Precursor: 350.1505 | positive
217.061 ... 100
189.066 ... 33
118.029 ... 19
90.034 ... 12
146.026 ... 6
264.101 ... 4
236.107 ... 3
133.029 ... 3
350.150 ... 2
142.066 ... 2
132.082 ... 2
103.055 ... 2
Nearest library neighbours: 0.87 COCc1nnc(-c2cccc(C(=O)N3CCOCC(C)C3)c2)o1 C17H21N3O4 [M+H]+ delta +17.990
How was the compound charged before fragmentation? [M+H]+
What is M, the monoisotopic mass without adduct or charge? 349.1426
Which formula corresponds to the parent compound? C20H19N3O3
What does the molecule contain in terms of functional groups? amide; methoxy; benzene ring
Resolved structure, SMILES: COCc1nnc(-c2cccc(C(=O)N3CCc4ccc(C)cc43)c2)o1
Instrument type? Bruker timsTOF Pro 2
Collision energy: 40 eV
CCS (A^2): 188.6
